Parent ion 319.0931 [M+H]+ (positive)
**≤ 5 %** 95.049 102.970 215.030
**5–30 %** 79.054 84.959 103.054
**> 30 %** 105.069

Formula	C16H18N2OS2
Precursor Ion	C16H19N2OS2+
Fragments	105.069 C8H9+; 103.054 C8H7+; 79.054 C6H7+
Smiles	CSc1nc2c(c(=O)n1CCc1ccccc1)SC(C)C2
Instrument	Orbitrap ID-X
Collision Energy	NCE 60
